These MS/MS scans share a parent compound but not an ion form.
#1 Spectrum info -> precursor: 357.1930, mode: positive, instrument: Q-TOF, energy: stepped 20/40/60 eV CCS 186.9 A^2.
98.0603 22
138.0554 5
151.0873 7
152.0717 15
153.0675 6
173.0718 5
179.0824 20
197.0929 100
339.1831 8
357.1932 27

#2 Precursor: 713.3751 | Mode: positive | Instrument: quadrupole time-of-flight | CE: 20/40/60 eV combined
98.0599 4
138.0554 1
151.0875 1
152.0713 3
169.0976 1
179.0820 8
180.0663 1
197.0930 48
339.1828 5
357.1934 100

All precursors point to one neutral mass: 356.1857 from 357.1930 as [M+H]+, 356.1839 from 713.3751 as [2M+H]+.
Question: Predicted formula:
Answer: C19H24N4O3
Question: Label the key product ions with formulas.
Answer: from the [M+H]+ precursor, 339.1831 C19H23N4O2+, 179.0824 C9H11N2O2+, 152.0717 C8H10NO2+, 151.0873 C8H11N2O+, 98.0603 C5H8NO+
Question: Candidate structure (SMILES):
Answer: CC(C)c1ccc(-c2noc(CCC(=O)NC3CCC(=O)NC3)n2)cc1
